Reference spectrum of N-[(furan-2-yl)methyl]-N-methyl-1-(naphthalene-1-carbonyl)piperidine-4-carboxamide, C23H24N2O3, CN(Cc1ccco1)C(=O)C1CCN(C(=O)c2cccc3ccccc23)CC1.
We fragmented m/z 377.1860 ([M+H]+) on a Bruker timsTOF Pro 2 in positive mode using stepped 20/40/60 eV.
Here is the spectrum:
m/z = 81.034 rel = 71 ion = C5H5O+
m/z = 127.055 rel = 74 ion = C10H7+
m/z = 145.066 rel = 3
m/z = 155.050 rel = 100 ion = C11H7O+
m/z = 235.076 rel = 15 ion = C16H11O2+
m/z = 266.118 rel = 11 ion = C17H16NO2+
m/z = 377.187 rel = 24 ion = C23H25N2O3+
